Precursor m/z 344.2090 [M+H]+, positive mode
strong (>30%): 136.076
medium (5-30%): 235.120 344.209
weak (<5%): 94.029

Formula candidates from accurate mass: C18H25N5O2 (+2.6 ppm), C13H26ClN9 (+5.1 ppm), C16H24F3N5 (+9.7 ppm); 28 CHNOPSFCl formulas within 10 ppm. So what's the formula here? C18H25N5O2. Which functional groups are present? amide, pyrrolidine, pyrazole. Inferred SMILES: CNC(=O)C1CN(C(=O)c2cccn2C(C)C)CC1c1cnn(C)c1. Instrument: Bruker timsTOF Pro 2. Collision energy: 20 eV. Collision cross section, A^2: 186.3.
